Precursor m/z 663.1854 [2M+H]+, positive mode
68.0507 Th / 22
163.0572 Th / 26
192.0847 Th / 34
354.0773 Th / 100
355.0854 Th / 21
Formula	C17H17NO4S
Smiles	c1(C(=O)OCc2cccc(SC3CCN(C)C3=O)c2)ccco1
Instrument	Bruker timsTOF Pro 2
Collision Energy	60 eV
Ccs	236.1
